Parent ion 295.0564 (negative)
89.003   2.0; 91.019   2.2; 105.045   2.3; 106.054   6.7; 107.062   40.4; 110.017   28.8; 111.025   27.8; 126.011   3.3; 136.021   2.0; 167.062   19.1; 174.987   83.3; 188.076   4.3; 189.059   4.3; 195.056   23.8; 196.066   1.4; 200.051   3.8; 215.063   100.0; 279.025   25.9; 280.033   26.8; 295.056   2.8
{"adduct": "[M-H]-", "candidate_formulas": "C15H17ClO2S (-0.3 ppm), C13H13FN2O3S (+2.0 ppm), C21H12S (-7.8 ppm), C8H16N4O4S2 (+8.0 ppm), C11H13ClN6S (+8.7 ppm); 58 CHNOPSFCl formulas within 10 ppm", "formula": "C13H13FN2O3S", "smiles": "COc1cc(S(=O)(=O)Nc2ccc(C)nc2)ccc1F", "instrument": "Bruker timsTOF Pro 2", "collision_energy": "40 eV", "ccs": "164.2"}
